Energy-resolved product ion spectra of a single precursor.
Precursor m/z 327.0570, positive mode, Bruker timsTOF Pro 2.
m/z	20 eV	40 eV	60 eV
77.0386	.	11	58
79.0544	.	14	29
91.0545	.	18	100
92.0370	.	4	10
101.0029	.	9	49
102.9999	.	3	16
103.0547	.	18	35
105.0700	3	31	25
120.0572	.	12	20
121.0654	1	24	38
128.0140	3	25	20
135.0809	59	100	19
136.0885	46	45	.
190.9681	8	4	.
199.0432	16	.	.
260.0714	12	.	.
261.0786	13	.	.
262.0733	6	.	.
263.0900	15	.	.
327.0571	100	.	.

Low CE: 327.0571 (C14H16ClN2O3S+) most intense. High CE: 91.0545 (C7H7+) most intense.
adduct	[M+H]+
fragments	199.0432 C9H11O3S+; 135.0809 C9H11O+; 121.0654 C8H9O+; 105.0700 C8H9+; 103.0547 C8H7+; 92.0370 C5H4N2+; 91.0545 C7H7+; 77.0386 C6H5+
formula	C14H15ClN2O3S
smiles	c1c(C)c(OC)cc(S(=O)(=O)Nc2ccc(Cl)cn2)c1C
